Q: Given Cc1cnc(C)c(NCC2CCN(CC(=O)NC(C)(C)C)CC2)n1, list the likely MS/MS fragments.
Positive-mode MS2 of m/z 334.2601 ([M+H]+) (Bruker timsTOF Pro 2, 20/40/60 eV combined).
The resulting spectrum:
S above 30% of base peak: m/z 334.2610 110.0972 211.1815 155.1188
M 5-30%: m/z 233.1773
W below 5%: m/z 202.1350 82.0659 94.0658 95.0733 188.1192 108.0815 136.0878
Collision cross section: 188.2
